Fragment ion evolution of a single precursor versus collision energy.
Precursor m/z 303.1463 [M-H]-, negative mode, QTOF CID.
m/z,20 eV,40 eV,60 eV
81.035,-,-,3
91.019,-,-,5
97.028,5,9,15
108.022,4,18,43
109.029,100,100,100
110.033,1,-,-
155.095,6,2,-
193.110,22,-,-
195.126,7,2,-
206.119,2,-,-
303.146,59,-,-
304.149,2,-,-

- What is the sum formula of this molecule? C15H20N4O3
- Top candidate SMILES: CCCN(Cc1nc(=O)[nH][nH]1)CC1COc2ccccc2O1
- Name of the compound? 5-({[(2,3-dihydro-1,4-benzodioxin-2-yl)methyl](propyl)amino}methyl)-2,3-dihydro-1H-1,2,4-triazol-3-one
